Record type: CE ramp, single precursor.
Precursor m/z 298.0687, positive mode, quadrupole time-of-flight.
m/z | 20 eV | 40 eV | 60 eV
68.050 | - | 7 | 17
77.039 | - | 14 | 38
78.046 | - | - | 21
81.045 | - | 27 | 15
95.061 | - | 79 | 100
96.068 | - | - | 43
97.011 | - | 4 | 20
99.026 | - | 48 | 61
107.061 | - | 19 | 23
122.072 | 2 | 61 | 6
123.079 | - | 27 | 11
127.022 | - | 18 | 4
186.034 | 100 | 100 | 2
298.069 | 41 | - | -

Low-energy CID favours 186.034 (C6H8N3O2S+), whereas high-energy CID favours 95.061 (C5H7N2+).
ADDUCT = [M+H]+
FRAGMENTS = 186.034 C6H8N3O2S+, 122.072 C6H8N3+, 107.061 C6H7N2+, 99.026 C5H7S+, 97.011 C5H5S+, 95.061 C5H7N2+
FORMULA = C12H15N3O2S2
SMILES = CCc1ccc(S(=O)(=O)Nc2nc(C)cc(C)n2)s1
